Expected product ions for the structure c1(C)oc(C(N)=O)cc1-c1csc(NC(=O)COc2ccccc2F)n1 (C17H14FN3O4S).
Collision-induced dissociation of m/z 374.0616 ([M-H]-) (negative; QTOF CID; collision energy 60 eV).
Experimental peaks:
91.019: 0.09
111.025: 1.00
117.046: 0.04
135.036: 0.07
150.025: 0.02
CCS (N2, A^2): 193.7
